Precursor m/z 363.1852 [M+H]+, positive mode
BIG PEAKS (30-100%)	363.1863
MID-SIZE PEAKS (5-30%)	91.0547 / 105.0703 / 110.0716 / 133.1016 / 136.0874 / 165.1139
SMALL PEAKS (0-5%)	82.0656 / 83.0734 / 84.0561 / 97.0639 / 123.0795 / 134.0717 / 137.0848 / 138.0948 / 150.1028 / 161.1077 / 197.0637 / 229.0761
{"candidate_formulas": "C19H32Cl2O2 (0.0 ppm), C9H28FN8O2PS (+0.5 ppm), C12H25F3N4O5 (+0.6 ppm), C18H26N4O2S (+0.8 ppm), C13H29F2N2O5P (-0.8 ppm); 61 CHNOPSFCl formulas within 10 ppm", "formula": "C18H26N4O2S", "diagnostic_ions": "91.0547 = benzyl/tropylium", "rdbe": "8", "name": "1-[4-(butan-2-yl)benzenesulfonyl]-3-(5-methyl-1H-1,2,4-triazol-3-yl)piperidine", "smiles": "CCC(C)c1ccc(S(=O)(=O)N2CCCC(c3n[nH]c(C)n3)C2)cc1", "instrument": "Bruker timsTOF Pro 2", "collision_energy": "stepped 20/40/60 eV", "ccs": "191.7"}
